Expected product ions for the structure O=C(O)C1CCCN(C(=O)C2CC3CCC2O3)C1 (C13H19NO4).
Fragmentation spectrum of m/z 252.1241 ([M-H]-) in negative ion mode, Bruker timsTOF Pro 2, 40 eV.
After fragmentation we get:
208.1345 100 C12H18NO2-
164.1080 39 C10H14NO-
152.1081 35 C9H14NO-
128.0705 26 C6H10NO2-
190.1237 15 C12H16NO-
252.1260 11 C13H18NO4-
95.0484 8 C6H7O-
97.0656 5 C6H9O-
188.1055 3
96.0452 2 C5H6NO-
